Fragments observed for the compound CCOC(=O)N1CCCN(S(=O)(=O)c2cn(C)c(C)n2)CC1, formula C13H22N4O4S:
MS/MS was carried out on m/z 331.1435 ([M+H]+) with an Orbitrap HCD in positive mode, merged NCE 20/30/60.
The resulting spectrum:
42.034 265
54.034 31
70.065 49
74.005 30
95.060 116
97.076 46
101.016 41
111.055 26
123.055 215
126.078 27
141.066 729
163.053 40
177.033 416
257.070 37
285.102 999
331.143 826
